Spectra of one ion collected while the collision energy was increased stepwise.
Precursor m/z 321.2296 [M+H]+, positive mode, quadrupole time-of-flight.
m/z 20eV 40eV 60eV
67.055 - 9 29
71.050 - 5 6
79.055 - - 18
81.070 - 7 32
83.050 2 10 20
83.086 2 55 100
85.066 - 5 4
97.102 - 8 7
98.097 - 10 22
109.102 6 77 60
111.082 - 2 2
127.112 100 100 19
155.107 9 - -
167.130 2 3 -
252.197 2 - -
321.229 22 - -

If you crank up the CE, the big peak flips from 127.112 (C8H15O+) to 83.086 (C6H11+).
Fragmentation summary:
127.112 C8H15O+, 109.102 C8H13+, 98.097 C6H12N+, 83.086 C6H11+, 83.050 C5H7O+, 81.070 C6H9+, 79.055 C6H7+, 67.055 C5H7+
Empirical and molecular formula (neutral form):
C17H28N4O2
Structural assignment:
CC(C)(C(=O)N1CCCC(Cn2cncn2)C1)C1CCOCC1
